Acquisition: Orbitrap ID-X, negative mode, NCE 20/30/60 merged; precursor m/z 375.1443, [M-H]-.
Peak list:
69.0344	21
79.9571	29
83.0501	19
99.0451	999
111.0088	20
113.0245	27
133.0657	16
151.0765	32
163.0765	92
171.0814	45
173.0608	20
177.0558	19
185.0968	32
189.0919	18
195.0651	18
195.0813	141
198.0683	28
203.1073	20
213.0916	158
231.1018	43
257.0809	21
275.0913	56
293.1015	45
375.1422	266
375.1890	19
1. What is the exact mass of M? 376.1522
2. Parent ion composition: C20H23O7-
3. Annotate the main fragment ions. 275.0913 C15H15O5-; 213.0916 C14H13O2-; 195.0813 C14H11O-; 171.0814 C12H11O-; 99.0451 C5H7O2-
4. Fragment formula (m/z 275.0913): C15H15O5-
5. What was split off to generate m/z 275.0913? C5H8O2
6. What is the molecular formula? C20H24O7
7. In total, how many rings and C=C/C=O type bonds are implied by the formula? 9
8. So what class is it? Fatty acid esters
9. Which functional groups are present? ester; lactone; ketone; alcohol; epoxide
10. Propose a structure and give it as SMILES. C=C1C(=O)CC2OC2(C)CC2OC(=O)C(=C)C2C(O)C1OC(=O)C(C)=CC
